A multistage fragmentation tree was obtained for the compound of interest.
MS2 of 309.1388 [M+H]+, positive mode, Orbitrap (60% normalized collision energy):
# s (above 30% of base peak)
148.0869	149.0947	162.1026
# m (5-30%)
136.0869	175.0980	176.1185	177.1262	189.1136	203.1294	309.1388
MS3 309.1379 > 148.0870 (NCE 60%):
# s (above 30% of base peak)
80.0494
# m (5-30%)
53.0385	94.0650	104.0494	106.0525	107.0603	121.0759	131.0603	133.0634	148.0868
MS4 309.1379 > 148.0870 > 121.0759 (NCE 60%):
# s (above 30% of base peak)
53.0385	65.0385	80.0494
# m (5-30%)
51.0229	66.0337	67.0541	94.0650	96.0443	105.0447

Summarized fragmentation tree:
C14H21N4O2S+ -(C6H11NO2S)-> C8H10N3+ -(CHN)-> C7H9N2+
Molecular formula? C14H20N4O2S
Can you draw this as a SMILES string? O=S(=O)(C1CC1)N1CCN(c2ncnc3c2CCC3)CC1
Compound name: 1-{5H,6H,7H-cyclopenta[d]pyrimidin-4-yl}-4-(cyclopropanesulfonyl)piperazine
